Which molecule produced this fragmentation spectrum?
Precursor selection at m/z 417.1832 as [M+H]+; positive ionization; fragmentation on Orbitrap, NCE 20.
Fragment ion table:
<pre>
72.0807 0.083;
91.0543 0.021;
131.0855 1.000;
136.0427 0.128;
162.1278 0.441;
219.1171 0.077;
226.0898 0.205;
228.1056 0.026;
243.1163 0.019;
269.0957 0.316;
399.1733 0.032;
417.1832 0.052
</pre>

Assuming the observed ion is [M+H]+, M is 417.1832 - 1.0073 = 416.1759 Da.
At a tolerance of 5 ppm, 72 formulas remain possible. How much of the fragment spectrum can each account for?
C16H29N6O3PS -0.1 ppm, 100%
C15H23ClF2N10 -1.1 ppm, 99%
C15H25FN8O3S +1.2 ppm, 100%
C22H28N2O4S -2.5 ppm, 100%
Parsimony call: C22H28N2O4S (-2.5 ppm, RDBE 10) beats C16H29N6O3PS, which covers the fragments equally but needs more heteroatom kinds.
Breaking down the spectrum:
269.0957 C12H17N2O3S+, loss of C10H12O
226.0898 C11H16NO2S+, loss of C11H13NO2
162.1278 C11H16N+, loss of C11H13NO4S
136.0427 C4H10NO2S+, loss of C18H19NO2
131.0855 C10H11+, loss of C12H18N2O4S
Putative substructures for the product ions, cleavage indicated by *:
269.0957 *C(=O)NCc1ccc(S(=O)(=O)N(CC)CC)cc1
226.0898 *Cc1ccc(S(=O)(=O)N(CC)CC)cc1
136.0427 *S(=O)(=O)N(CC)CC
131.0855 *C1(*)CCc2ccccc2C1
Taken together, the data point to CCN(CC)S(=O)(=O)c1ccc(CNC(=O)C2(O)CCc3ccccc3C2)cc1 (C22H28N2O4S).
